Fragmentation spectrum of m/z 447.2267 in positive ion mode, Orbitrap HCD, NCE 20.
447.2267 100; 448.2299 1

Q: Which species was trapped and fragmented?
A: [M+Na]+
Q: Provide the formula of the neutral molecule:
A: C26H28N6
